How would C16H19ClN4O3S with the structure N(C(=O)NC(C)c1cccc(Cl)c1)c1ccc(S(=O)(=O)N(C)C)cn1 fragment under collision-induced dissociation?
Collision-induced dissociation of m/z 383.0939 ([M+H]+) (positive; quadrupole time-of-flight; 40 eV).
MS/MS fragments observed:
| m/z | rel. int. | ion |
|---|---|---|
| 103.0549 | 46 | C8H7+ |
| 111.0561 | 13 |  |
| 139.0316 | 100 | C8H8Cl+ |
| 159.0229 | 19 |  |
| 185.0021 | 10 | C6H5N2O3S+ |
| 202.0648 | 41 | C7H12N3O2S+ |
| 228.0437 | 45 | C8H10N3O3S+ |
